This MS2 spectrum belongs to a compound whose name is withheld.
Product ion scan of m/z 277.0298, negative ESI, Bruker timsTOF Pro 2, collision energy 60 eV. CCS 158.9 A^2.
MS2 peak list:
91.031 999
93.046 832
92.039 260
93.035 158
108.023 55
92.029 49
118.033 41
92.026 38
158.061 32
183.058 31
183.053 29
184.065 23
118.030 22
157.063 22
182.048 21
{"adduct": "[M-H]-", "formula": "C12H10N2O4S", "smiles": "O=S(=O)(Nc1cccnc1)c1ccc2c(c1)OCO2"}
